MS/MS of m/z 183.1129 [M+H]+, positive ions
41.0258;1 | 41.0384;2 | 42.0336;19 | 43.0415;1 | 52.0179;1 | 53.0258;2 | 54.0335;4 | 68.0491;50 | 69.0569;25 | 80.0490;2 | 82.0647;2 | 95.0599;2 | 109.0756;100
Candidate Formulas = C9H14N2O2 (+0.5 ppm)
Formula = C9H14N2O2
Fragments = 109.0756 C6H9N2+
Name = 3-(3,5-dimethyl-1H-pyrazol-4-yl)-2-methylpropanoic acid
Smiles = Cc1n[nH]c(C)c1CC(C)C(=O)O
Instrument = Orbitrap ID-X
Collision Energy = NCE 60%
